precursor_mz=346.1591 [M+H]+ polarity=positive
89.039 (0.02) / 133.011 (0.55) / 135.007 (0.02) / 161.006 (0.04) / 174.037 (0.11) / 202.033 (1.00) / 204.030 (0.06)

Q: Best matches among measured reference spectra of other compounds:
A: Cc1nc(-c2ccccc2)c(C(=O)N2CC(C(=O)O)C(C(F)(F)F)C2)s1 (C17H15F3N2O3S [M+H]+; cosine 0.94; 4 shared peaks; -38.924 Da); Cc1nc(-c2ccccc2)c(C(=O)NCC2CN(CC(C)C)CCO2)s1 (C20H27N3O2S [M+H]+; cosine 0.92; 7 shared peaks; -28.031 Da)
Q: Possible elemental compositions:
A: C13H26F3N3S2 (-0.6 ppm), C18H23N3O2S (+2.1 ppm), C18H20FN3O3 (+8.6 ppm), C15H19N7O3 (-9.0 ppm); 59 CHNOPSFCl formulas within 10 ppm
Q: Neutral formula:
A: C18H23N3O2S
Q: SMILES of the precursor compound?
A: Cc1nc(-c2ccccc2)c(C(=O)N2CCC(O)(CN(C)C)C2)s1
Q: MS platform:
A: Bruker timsTOF Pro 2
Q: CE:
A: 40 eV
Q: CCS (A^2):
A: 179.6
